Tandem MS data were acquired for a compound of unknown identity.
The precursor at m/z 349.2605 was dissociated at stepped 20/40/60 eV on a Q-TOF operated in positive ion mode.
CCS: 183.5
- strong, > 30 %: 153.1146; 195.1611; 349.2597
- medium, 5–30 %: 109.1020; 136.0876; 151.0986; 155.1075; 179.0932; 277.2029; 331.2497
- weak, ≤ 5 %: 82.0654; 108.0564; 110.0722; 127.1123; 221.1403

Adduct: [M+H]+
Neutral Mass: 348.2525
Precursor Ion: C19H33N4O2+
Fragments: 331.2497 C19H31N4O+; 277.2029 C15H25N4O+; 195.1611 C10H19N4+; 155.1075 C9H15O2+; 153.1146 C7H13N4+; 151.0986 C7H11N4+; 136.0876 C7H10N3+; 109.1020 C8H13+
Neutral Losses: H2O (water) to 331.2497
Formula: C19H32N4O2
Rdbe: 6
Groups: amide; piperidine
Smiles: CC(C)C1OCCCC1C(=O)N1CCC(c2nncn2C(C)C)CC1
